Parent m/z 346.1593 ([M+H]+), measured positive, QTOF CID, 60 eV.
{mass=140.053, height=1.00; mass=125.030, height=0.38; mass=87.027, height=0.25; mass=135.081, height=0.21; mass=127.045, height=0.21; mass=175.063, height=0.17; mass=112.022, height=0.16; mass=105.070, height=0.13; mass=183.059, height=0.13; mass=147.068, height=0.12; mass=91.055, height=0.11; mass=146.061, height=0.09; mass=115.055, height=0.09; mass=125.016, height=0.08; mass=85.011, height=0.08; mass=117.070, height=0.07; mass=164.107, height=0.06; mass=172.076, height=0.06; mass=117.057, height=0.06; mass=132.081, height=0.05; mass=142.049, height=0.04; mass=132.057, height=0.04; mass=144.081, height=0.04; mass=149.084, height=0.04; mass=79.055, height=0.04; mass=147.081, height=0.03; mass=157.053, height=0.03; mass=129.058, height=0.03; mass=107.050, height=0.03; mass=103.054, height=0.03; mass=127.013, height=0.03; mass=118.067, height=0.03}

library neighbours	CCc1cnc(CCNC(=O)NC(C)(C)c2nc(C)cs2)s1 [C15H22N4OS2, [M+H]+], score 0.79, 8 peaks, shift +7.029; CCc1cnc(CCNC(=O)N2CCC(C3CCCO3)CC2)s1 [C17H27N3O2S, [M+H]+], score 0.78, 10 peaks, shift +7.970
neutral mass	345.1511
formula	C18H23N3O2S
precursor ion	C18H24N3O2S+
fragments	183.059 C8H11N2OS+, 175.063 C10H9NO2+, 140.053 C7H10NS+, 135.081 C9H11O+, 127.045 C6H9NS+, 125.030 C6H7NS+, 112.022 C5H6NS+, 105.070 C8H9+
diagnostic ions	91.055 = benzyl/tropylium
smiles	COc1cccc2c1CCN(C(=O)NCCc1ncc(CC)s1)C2
name	N-[2-(5-ethyl-1,3-thiazol-2-yl)ethyl]-5-methoxy-1,2,3,4-tetrahydroisoquinoline-2-carboxamide
